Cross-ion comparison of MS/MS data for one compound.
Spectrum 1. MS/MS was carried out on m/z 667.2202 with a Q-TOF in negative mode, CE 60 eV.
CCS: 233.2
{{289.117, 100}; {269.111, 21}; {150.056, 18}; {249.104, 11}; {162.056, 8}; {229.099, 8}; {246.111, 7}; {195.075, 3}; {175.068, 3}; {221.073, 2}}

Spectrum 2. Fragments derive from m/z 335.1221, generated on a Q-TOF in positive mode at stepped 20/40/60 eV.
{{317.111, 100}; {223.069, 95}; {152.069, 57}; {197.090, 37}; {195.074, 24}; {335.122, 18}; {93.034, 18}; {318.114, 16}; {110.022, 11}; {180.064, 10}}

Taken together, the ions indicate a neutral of 334.1137 from 667.2202 as [2M-H]-; 334.1148 from 335.1221 as [M+H]+.
Formula: C14H17F3N2O4
Fragments: from the [M+H]+ precursor, 317.111 C14H16F3N2O3+; 223.069 C8H10F3N2O2+; 197.090 C7H12F3N2O+; 195.074 C7H10F3N2O+; 152.069 C6H9F3N+
Smiles: O=C1C(NC(=O)C2(C(=O)O)CC=CC2)CCCN1CC(F)(F)F
